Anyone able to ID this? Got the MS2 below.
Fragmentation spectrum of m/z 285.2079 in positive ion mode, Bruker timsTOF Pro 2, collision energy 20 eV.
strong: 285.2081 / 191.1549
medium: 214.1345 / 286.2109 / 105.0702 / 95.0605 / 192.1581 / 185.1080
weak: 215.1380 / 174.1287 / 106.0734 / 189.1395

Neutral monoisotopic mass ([M+H]+): 285.2079 - 1.0073 = 284.2006 Da
Mass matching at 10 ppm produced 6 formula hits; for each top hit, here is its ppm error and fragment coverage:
C17H24N4 +1.9 ppm, 75%
C14H25FN4O -2.2 ppm, 55%
C7H22F2N10 +3.3 ppm, 66%
C16H29ClN2 -4.6 ppm, 5%
C16H28O4 +6.6 ppm, 0%
Top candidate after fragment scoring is C17H24N4 at +1.9 ppm with RDBE 8.
Diagnostic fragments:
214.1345 C13H16N3+, loss of pyrrolidine (C4H9N)
191.1549 C12H19N2+, loss of C5H6N2
185.1080 C12H13N2+, loss of C5H12N2
105.0702 C8H9+, loss of C9H16N4
95.0605 C5H7N2+, loss of C12H18N2
The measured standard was [(3-methyl-1H-pyrazol-4-yl)methyl]({3-[(pyrrolidin-1-yl)methyl]phenyl}methyl)amine (C17H24N4), SMILES Cc1n[nH]cc1CNCc1cccc(CN2CCCC2)c1.
